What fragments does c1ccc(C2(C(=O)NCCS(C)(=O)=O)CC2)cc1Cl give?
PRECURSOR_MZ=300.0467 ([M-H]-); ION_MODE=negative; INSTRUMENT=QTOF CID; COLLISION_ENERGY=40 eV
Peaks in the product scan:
| m/z | rel. int. | ion |
|---|---|---|
| 93.002 | 100 | C2H5O2S- |
| 78.987 | 71 | CH3O2S- |
| 63.963 | 57 | O2S- |
CCS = 167.8
